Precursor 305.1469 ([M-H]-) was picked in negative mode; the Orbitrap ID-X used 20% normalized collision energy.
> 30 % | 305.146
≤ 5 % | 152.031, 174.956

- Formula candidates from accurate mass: C17H20F2N2O (-0.6 ppm), C12H26N4OS2 (-2.0 ppm), C19H24ClF (-2.9 ppm), C13H27N2O2PS (+3.6 ppm), C14H21F3N2O2 (-4.4 ppm); 13 CHNOPSFCl formulas within 5 ppm
- What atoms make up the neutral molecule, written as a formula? C17H20F2N2O
- Which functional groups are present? amide; benzene ring; indole; aryl fluoride
- Output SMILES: N(C(=O)c1cc2c(F)cc(F)cc2[nH]1)C1CCC(C)(C)CC1
